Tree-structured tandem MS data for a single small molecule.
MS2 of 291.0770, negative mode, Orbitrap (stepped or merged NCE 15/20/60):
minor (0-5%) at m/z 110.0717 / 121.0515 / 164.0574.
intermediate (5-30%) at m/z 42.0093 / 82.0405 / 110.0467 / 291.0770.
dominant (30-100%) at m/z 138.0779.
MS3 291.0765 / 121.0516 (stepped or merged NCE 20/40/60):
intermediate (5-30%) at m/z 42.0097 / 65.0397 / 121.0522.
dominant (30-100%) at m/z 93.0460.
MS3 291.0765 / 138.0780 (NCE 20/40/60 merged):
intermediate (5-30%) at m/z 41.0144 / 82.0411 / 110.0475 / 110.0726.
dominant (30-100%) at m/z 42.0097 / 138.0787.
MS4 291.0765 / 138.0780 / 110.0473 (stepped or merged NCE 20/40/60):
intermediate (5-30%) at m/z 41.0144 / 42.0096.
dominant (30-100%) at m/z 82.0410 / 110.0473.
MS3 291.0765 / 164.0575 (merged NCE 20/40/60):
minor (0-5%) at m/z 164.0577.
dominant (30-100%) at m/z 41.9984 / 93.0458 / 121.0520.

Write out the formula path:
C12H12ClN6O-, minus C7H7ClN2O gives C5H5N4-
C12H12ClN6O-, minus C7H4ClNO gives C5H8N5-, minus C2H4 gives C3H4N5-
C12H12ClN6O-, minus C6H6ClN gives C6H6N5O-
{"adduct": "[M-H]-", "formula": "C12H13ClN6O", "smiles": "O=C(Nc1cccc(Cl)c1)NC1(c2nn[nH]n2)CCC1"}
